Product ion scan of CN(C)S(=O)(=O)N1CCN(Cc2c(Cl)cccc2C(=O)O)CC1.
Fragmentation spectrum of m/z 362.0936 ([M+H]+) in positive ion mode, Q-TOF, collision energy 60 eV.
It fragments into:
|idx|mz|Height|
|:-:|:-:|:-:|
|1|77.0392|26|
|2|83.0609|4|
|3|89.0390|15|
|4|105.0341|4|
|5|113.0159|8|
|6|125.0157|16|
|7|134.0368|6|
|8|138.9951|5|
|9|141.0105|3|
|10|153.0111|8|
|11|166.0059|7|
|12|166.9897|22|
|13|169.0055|100|
|14|182.0370|4|
|15|194.0372|23|
|16|212.0475|5|
